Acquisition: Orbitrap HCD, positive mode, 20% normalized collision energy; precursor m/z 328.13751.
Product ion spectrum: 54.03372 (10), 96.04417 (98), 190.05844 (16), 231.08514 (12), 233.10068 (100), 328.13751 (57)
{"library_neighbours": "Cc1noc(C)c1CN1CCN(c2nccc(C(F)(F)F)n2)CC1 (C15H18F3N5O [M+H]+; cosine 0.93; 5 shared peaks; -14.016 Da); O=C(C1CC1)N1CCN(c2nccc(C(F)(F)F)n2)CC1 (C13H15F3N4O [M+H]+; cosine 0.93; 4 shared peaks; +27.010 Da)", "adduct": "[M+H]+", "formula": "C14H16F3N5O", "name": "2-{4-[(5-methyl-1,2-oxazol-4-yl)methyl]piperazin-1-yl}-4-(trifluoromethyl)pyrimidine", "smiles": "Cc1oncc1CN1CCN(c2nccc(C(F)(F)F)n2)CC1"}
